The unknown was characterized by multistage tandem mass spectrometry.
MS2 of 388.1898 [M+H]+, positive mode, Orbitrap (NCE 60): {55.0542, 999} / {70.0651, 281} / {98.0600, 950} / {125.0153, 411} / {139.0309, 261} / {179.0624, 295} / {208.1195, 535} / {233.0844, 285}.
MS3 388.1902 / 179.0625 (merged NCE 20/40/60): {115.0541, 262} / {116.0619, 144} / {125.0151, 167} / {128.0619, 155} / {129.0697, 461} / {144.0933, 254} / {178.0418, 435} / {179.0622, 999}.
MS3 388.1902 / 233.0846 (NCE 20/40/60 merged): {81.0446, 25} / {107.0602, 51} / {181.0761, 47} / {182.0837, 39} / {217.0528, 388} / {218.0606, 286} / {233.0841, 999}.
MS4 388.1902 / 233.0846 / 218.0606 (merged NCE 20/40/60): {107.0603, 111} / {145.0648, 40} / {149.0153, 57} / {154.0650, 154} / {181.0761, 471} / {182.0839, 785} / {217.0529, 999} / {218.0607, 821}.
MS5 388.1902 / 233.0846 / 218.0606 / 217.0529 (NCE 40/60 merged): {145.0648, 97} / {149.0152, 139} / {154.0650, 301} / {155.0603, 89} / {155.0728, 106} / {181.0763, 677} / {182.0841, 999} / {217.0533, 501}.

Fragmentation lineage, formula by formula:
C20H27ClN5O+, minus C9H15N5O gives C11H12Cl+
Question: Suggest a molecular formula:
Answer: C20H26ClN5O
Question: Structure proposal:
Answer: Cn1c(C(=O)N2CCCC2)nnc1N1CCC(C)(c2cccc(Cl)c2)CC1
